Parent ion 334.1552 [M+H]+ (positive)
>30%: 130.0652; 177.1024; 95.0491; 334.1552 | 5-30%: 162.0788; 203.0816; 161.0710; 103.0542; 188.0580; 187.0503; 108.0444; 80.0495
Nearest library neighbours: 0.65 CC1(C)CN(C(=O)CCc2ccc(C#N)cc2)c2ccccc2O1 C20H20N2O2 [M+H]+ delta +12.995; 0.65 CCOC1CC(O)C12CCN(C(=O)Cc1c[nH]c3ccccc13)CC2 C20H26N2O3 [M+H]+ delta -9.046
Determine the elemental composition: C20H19N3O2
Ion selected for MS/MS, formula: C20H20N3O2+
Which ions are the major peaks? 177.1024 C10H13N2O+; 162.0788 C9H10N2O+; 130.0652 C9H8N+
Which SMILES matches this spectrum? CC(C)c1nc2cc(NC(=O)Cc3c[nH]c4ccccc34)ccc2o1
MS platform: Orbitrap ID-X, MSn scans merged into one pseudo-MS2
Collision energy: NCE 20/30/40/60 merged
